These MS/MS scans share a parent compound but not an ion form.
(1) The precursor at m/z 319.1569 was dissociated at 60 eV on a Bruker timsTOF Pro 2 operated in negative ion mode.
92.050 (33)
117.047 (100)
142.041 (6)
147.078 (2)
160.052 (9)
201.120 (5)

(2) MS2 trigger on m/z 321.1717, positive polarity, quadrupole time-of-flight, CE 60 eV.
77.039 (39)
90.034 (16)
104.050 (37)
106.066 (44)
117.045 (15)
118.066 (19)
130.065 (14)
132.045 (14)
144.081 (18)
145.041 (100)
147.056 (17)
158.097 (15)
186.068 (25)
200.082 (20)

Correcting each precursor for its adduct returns 320.1642 from 319.1569 as [M-H]-, 320.1644 from 321.1717 as [M+H]+.
1. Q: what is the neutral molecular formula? C19H20N4O
2. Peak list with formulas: from the [M+H]+ precursor, 186.068 C10H8N3O+, 145.041 C8H5N2O+, 106.066 C7H8N+, 104.050 C7H6N+, 77.039 C6H5+
3. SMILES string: O=c1[nH]c(NCC2CCN(c3ccccc3)C2)nc2ccccc12
